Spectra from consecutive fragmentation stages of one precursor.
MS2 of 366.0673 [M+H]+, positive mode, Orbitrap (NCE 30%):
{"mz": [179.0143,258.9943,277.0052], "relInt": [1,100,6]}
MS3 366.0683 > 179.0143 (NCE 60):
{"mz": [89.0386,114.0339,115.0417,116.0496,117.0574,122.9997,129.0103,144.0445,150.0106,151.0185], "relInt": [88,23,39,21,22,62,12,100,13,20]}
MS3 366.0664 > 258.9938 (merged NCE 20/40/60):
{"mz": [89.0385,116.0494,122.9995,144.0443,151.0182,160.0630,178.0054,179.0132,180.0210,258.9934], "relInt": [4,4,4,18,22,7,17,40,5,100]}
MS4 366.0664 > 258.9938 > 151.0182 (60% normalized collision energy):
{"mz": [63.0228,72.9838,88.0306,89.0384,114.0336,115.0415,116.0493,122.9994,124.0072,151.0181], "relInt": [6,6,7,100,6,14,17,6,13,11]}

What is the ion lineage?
C16H17ClN3O3S+ -(C7H9N)-> C9H8ClN2O3S+ -(CH2NO3S)-> C8H6ClN+
Top-ranked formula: C16H16ClN3O3S
Superclass/class: Organoheterocyclic compounds > Diazanaphthalenes > Benzodiazines
Structure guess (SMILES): Cc1ccccc1N1C(=O)c2cc(S(N)(=O)=O)c(Cl)cc2NC1C
Can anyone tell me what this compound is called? BIDD:GT0410
